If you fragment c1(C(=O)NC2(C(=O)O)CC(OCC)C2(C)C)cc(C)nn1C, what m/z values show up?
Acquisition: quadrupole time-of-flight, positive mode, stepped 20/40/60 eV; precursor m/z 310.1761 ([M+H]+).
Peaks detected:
MZ	norm. int.	Ion
81.045	0.169	C4H5N2+
96.069	0.288	C5H8N2+
97.074	0.161	C5H9N2+
123.056	0.216	C6H7N2O+
125.072	0.060	C6H9N2O+
140.082	0.050	C6H10N3O+
164.082	0.290	C8H10N3O+
210.088	0.239	C9H12N3O3+
218.129	0.038	C12H16N3O+
246.125	0.031	C13H16N3O2+
264.171	0.231	C14H22N3O2+
310.177	1.000	C15H24N3O4+
